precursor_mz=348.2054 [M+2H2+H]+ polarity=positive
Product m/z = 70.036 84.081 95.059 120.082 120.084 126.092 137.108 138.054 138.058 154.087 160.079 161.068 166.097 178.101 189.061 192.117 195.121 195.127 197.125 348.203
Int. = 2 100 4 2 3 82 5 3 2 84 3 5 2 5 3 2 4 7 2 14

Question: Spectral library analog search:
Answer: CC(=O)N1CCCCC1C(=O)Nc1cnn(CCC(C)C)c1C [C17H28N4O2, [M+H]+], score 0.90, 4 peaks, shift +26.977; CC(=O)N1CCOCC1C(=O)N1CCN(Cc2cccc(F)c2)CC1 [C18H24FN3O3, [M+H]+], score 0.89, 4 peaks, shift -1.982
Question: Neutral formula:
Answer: C14H25N5O3S
Question: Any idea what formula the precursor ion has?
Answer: C14H30N5O3S+
Question: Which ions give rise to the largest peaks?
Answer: 160.079 C7H14NOS+; 95.059 C5H7N2+; 84.081 C5H10N+
Question: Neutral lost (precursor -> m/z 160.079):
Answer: C7H16N4O2
Question: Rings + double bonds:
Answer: 5
Question: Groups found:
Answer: tertiary amine, sulfonamide, piperidine, morpholine
Question: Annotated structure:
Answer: CCc1nc(CN2CCCC(S(=O)(=O)N3CCOCC3)C2)n[nH]1
Question: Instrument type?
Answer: Bruker timsTOF Pro 2
Question: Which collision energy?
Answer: 20/40/60 eV combined
Question: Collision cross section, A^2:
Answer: 186.1
